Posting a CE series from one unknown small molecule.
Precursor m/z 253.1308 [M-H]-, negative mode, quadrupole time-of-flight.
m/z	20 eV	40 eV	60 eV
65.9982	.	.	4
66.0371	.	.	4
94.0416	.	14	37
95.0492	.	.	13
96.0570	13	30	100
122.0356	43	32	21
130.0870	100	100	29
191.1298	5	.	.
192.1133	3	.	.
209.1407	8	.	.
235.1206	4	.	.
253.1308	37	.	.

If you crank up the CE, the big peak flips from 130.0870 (C6H12NO2-) to 96.0570 (C4H6N3-).
Fragments	130.0870 C6H12NO2-; 122.0356 C5H4N3O-; 96.0570 C4H6N3-; 95.0492 C6H7O-; 94.0416 C4H4N3-
Formula	C11H18N4O3
Smiles	Cc1n[nH]c(CC(=O)NC(CC(C)C)C(=O)O)n1
Name	(2R)-4-methyl-2-[2-(3-methyl-1H-1,2,4-triazol-5-yl)acetamido]pentanoic acid
